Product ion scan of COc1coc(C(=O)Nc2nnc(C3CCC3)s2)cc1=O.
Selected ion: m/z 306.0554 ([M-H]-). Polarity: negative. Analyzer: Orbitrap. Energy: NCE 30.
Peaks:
278.0219 = 100, 193.0239 = 58, 125.0234 = 31, 306.0532 = 27, 110.0000 = 10, 262.9988 = 4, 57.9750 = 3, 235.0040 = 2, 178.0007 = 2, 153.9829 = 2
